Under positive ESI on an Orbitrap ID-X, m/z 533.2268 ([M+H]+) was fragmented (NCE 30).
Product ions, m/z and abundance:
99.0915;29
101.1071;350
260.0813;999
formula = C29H27F3N6O
fragments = 260.0813 C16H10N3O+; 101.1071 C5H13N2+
class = Benzene and substituted derivatives / Anilides
name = Ponatinib
smiles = Cc1ccc(C(=O)Nc2ccc(CN3CCN(C)CC3)c(C(F)(F)F)c2)cc1C#Cc1cnc2cccnn12
